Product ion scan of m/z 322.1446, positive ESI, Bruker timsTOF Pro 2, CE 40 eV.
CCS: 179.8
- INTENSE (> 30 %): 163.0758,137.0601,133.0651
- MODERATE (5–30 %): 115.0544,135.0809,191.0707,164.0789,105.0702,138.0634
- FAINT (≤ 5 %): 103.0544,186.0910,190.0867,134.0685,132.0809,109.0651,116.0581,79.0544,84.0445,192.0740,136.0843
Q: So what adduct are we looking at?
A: [M+H]+
Q: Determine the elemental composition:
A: C20H19NO3
Q: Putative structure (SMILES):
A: COc1ccc2c(c1)OCC(C(=O)NCC#Cc1ccccc1)C2
